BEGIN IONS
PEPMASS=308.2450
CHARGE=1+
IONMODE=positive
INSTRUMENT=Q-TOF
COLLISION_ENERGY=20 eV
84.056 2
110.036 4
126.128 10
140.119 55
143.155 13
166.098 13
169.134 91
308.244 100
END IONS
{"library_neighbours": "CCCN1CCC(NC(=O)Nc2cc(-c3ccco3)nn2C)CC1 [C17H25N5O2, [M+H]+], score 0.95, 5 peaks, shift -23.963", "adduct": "[M+H]+", "candidate_formulas": "C16H29N5O (+1.7 ppm), C15H34ClN3O (-4.3 ppm), C13H33N5OS (-9.3 ppm); 6 CHNOPSFCl formulas within 10 ppm", "formula": "C16H29N5O", "precursor_ion": "C16H30N5O+", "smiles": "CCCN1CCC(NC(=O)Nc2ccnn2C(C)CC)CC1"}
